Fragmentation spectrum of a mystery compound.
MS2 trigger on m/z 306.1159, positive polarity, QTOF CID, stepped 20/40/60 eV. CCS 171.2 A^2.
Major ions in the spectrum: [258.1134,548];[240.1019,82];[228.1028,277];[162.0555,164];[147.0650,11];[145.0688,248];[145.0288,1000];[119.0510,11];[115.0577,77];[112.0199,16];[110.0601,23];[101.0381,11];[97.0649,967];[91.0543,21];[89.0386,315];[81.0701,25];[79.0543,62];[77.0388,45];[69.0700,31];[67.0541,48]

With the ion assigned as [M+H]+, the free molecule has mass 306.1159 - 1.0073 = 305.1086.
Neutral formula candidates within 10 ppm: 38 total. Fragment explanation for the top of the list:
C16H19NO3S +0.2 ppm, 100%
C14H18F3NOS +8.2 ppm, 100%
C12H15N7OS +9.0 ppm, 100%
Fragment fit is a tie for C16H19NO3S and C12H15N7OS. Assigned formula C16H19NO3S (+0.2 ppm, RDBE 8).
The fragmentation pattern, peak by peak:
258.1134 C15H16NO3+, loss of methanethiol (CH4S)
228.1028 C14H14NO2+, loss of C2H6OS
162.0555 C9H8NO2+, loss of C7H12OS
145.0688 C7H13OS+, loss of C9H7NO2
145.0288 C9H5O2+, loss of C7H15NOS
97.0649 C6H9O+, loss of C10H11NO2S
89.0386 C7H5+, loss of C9H15NO3S
It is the C16H19NO3S compound drawn as CSC1(CNC(=O)c2cc3ccccc3o2)CCOCC1.
